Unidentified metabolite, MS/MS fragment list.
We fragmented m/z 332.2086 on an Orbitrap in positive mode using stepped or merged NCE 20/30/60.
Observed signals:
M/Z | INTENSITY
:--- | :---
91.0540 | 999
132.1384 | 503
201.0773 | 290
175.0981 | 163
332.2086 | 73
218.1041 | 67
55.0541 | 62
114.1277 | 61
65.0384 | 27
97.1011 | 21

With [M+H]+ as the ion type, we get M = 332.2086 - 1.0073 = 331.2013.
5 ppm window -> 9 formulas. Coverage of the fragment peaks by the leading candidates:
C17H25N5O2 +1.5 ppm, 100%
C14H26FN5O3 -1.9 ppm, 76%
C15H30N3O3P -3.5 ppm, 76%
C12H26ClN9 +4.1 ppm, 70%
The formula C17H25N5O2 best accounts for the observed fragments, at +1.5 ppm and RDBE 8.
The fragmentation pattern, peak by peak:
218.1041 C10H12N5O+, loss of C7H14O
201.0773 C10H9N4O+, loss of C7H17NO
175.0981 C9H11N4+, loss of C8H15NO2
132.1384 C7H18NO+, loss of C10H8N4O
114.1277 C7H16N+, loss of C10H10N4O2
91.0540 C7H7+, loss of C10H19N5O2; benzyl/tropylium
55.0541 C4H7+, loss of C13H19N5O2
The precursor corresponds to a C17H25N5O2 species with structure c1ccc(Cn2cnc(NC(=O)NCC(CC)(CC)CO)n2)cc1.
